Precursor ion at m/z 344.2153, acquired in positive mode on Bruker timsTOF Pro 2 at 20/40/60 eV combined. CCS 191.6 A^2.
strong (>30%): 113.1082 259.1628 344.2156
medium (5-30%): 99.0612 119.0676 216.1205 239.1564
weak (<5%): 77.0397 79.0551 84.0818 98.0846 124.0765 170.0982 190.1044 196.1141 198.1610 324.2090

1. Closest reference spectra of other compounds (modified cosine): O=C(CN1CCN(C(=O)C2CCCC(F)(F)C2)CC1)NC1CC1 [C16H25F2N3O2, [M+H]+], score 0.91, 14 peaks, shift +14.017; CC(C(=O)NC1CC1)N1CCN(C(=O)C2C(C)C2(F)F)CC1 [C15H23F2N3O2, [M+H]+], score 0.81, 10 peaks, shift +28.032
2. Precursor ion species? [M+H]+
3. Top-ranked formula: C17H27F2N3O2
4. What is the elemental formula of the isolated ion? C17H28F2N3O2+
5. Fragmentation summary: 259.1628 C13H21F2N2O+, 113.1082 C6H13N2+, 99.0612 C6H8F+
6. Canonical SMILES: CC(C(=O)NC1CC1)N1CCN(C(=O)C2CCC(F)(F)CC2)CC1
